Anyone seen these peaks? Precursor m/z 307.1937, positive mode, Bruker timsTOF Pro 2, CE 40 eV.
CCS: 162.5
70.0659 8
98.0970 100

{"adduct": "[M+H]+", "candidate_formulas": "C14H28FN2O2P (-2.7 ppm), C16H23FN4O (+2.7 ppm), C19H22N4 (+6.5 ppm), C9H20F2N10 (+7.8 ppm); 15 CHNOPSFCl formulas within 10 ppm", "formula": "C16H23FN4O", "fragments": "98.0970 C6H12N+; 70.0659 C4H8N+", "smiles": "n1c(F)cccc1N1CCN(C(=O)C2(N(C)C)CCC2)CC1"}
